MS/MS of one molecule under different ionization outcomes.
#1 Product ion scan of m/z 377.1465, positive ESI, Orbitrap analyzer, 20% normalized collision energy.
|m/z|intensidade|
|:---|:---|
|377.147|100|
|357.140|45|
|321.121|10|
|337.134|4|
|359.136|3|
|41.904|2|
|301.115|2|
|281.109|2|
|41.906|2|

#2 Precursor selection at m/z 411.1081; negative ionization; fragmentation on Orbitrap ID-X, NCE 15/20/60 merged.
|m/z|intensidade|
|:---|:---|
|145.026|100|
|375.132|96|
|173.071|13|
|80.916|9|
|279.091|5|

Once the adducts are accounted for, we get 376.1392 from 377.1465 as [M+H]+; 376.1387 from 411.1081 as [M+Cl]-.
Based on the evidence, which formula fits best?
C20H19F3N2O2
Fragment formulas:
from the [M+H]+ precursor, 357.140 C20H19F2N2O2+; 337.134 C20H18FN2O2+; 321.121 C17H16F3N2O+
What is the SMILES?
CCC(=O)N1CCCc2ccc(NC(=O)c3ccccc3C(F)(F)F)cc21
Substance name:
N-(1-propanoyl-1,2,3,4-tetrahydroquinolin-7-yl)-2-(trifluoromethyl)benzamide
